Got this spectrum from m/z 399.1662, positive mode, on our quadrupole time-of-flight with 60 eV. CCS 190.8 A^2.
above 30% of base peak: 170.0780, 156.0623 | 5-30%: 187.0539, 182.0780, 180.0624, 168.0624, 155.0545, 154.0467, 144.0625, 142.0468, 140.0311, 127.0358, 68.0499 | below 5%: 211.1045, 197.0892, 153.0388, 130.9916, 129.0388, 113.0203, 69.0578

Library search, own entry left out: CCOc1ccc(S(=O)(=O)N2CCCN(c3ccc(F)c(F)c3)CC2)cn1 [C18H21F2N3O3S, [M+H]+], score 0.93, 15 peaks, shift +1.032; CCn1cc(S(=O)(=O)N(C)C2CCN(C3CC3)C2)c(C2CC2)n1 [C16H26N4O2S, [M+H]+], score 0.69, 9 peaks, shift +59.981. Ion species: [M+H]+. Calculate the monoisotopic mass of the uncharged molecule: 398.1588. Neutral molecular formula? C18H24F2N4O2S. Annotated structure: CC(C)Cn1cnc(S(=O)(=O)N2CCCN(c3ccc(F)c(F)c3)CC2)c1.
